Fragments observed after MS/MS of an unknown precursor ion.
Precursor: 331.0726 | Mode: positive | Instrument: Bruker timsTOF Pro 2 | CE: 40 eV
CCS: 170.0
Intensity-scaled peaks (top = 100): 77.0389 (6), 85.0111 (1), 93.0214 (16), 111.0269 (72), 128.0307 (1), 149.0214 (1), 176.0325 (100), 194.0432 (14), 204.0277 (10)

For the [M+H]+ case the neutral comes to 331.0726 - 1.0073 = 330.0653 Da.
10 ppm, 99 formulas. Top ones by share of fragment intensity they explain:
C14H13F3N2O2S +1.0 ppm, 100%
C7H13F3N8S2 -1.0 ppm, 100%
C12H10N8O2S +1.8 ppm, 100%
C13H12F2N2O6 -3.1 ppm, 100%
Tie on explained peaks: C14H13F3N2O2S vs C7H13F3N8S2. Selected C14H13F3N2O2S at +1.0 ppm, RDBE 8.
Can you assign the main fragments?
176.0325 C7H5F3NO+, loss of C7H9NOS
111.0269 C6H7S+, loss of C8H7F3N2O2
93.0214 C5H3NO+, loss of C9H11F3NOS
Cleavage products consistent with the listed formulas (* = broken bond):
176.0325 *c1cccc(OCC(F)(F)F)n1
111.0269 *CCc1cccs1
93.0214 *Oc1cccc(*)n1
Assigned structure O=C(NCCc1cccs1)c1cccc(OCC(F)(F)F)n1; molecular formula C14H13F3N2O2S.
